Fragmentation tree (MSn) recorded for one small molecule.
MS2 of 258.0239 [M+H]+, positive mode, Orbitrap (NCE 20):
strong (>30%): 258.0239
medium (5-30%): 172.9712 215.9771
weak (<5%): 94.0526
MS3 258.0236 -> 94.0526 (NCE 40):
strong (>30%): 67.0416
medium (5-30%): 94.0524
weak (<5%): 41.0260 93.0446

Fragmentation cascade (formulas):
C9H13BrN3O+ -(C4H7BrNO)-> C5H6N2+
Molecular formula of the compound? C9H12BrN3O. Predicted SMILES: CC(C)NC(=O)c1cc(N)ncc1Br.
